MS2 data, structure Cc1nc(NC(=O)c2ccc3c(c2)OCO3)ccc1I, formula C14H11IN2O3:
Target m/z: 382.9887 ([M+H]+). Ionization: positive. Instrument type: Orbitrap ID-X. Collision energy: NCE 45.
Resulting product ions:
Strong, > 30 %: 149.0229. Medium, 5–30 %: 217.9465, 235.9565, 364.9780. Weak, ≤ 5 %: 121.0281.
